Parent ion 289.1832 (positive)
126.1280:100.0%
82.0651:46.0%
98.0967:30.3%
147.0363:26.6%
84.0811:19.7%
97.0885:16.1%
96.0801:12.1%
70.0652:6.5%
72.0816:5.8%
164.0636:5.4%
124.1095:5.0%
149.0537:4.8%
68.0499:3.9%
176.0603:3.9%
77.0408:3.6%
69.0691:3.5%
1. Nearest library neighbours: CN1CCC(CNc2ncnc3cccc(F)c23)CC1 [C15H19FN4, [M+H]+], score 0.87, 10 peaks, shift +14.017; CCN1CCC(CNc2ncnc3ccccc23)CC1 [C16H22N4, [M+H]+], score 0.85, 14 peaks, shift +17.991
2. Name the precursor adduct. [M+H]+
3. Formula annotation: C16H21FN4
4. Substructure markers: 84.0811 = tetrahydropyridinium (piperidine type)
5. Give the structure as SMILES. CCN1CCC(CNc2ncnc3cccc(F)c23)CC1
6. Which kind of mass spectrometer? Bruker timsTOF Pro 2
7. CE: 60 eV
8. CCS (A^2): 163.6
